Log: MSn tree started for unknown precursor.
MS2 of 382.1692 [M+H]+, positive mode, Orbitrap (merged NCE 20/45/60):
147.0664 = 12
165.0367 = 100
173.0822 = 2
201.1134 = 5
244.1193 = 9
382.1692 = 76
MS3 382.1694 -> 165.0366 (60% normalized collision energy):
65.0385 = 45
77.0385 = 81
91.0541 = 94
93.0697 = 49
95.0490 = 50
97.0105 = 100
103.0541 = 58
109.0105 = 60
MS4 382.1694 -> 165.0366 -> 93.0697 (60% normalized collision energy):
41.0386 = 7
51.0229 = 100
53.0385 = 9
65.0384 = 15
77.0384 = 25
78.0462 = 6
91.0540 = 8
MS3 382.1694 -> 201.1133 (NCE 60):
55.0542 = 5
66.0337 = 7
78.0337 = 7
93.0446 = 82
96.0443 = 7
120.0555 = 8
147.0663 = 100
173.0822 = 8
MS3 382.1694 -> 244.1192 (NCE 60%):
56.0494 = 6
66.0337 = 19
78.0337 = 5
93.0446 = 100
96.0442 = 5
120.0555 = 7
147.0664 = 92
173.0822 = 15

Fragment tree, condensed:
C20H24N5OS+ -(C11H15N5)-> C9H9OS+
C20H24N5OS+ -(C9H11NOS)-> C11H13N4+
C20H24N5OS+ -(C8H10S)-> C12H14N5O+
Q: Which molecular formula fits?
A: C20H23N5OS
Q: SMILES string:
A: O=C(NC1CCN(c2nnc3ccccn23)CC1)c1cc2c(s1)CCCC2
Q: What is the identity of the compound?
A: N-(1-{[1,2,4]TRIAZOLO[4,3-A]PYRIDIN-3-YL}PIPERIDIN-4-YL)-4,5,6,7-TETRAHYDRO-1-BENZOTHIOPHENE-2-CARBOXAMIDE
